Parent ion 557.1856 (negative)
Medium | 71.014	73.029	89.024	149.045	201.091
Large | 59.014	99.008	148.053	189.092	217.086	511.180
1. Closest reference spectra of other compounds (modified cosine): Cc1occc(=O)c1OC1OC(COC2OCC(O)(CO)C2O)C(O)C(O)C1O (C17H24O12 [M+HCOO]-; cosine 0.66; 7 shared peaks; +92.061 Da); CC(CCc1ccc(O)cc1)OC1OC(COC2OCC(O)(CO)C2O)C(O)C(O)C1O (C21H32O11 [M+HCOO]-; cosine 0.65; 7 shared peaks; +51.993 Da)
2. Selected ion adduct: [M+HCOO]-
3. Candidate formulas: C25H33FO8S (-1.2 ppm), C30H34Cl2O3 (-2.2 ppm), C18H33FN6O6S2 (-2.5 ppm), C24H32O12 (-3.9 ppm), C15H28F4N6O9 (+3.9 ppm); 202 CHNOPSFCl formulas within 5 ppm
4. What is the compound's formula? C24H32O12
5. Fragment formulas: 511.180 C24H31O12-; 217.086 C13H13O3-; 201.091 C13H13O2-; 189.092 C12H13O2-; 148.053 C9H8O2-; 99.008 C4H3O3-; 71.014 C3H3O2-; 59.014 C2H3O2-
6. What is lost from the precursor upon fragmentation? CH2O2 (formic acid from the adduct) to 511.180
7. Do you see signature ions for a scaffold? 59.014 = acetate or sugar cross-ring ion
8. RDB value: 9
9. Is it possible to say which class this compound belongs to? Organooxygen compounds / Carbohydrates and carbohydrate conjugates
10. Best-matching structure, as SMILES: C=C(COC1OC(COC2OCC(O)(CO)C2O)C(O)C(O)C1O)C1Cc2cc(C(C)=O)ccc2O1
11. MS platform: Orbitrap ID-X
12. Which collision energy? merged NCE 15/20/60
